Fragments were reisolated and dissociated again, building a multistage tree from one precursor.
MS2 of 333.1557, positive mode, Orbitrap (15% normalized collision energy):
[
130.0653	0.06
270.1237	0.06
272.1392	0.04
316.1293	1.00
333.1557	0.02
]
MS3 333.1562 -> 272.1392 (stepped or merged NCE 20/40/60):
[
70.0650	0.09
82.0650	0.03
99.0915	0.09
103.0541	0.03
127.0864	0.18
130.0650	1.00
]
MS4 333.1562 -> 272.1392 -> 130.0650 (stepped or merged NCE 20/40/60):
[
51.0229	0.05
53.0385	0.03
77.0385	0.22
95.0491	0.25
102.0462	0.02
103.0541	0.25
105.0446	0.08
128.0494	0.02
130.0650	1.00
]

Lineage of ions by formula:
C16H21N4O4+ -(CH3NO2)-> C15H18N3O2+ -(C6H10N2O2)-> C9H8N+
Adduct: [M+H]+
Formula: C16H20N4O4
Smiles: NC(=O)NCCCC(NC(=O)Cn1ccc2ccccc21)C(=O)O
Name: EiM08-11096
